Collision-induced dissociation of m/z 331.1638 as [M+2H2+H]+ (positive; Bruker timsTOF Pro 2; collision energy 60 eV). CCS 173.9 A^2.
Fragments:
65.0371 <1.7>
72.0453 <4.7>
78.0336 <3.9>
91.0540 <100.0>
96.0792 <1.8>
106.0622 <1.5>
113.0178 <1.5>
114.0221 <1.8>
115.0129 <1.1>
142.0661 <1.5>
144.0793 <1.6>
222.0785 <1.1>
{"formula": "C18H18N2O4", "rdbe": "11", "smiles": "CC1CN(C(=O)c2ccc(C(=O)O)nc2)C(c2ccccc2)CO1"}
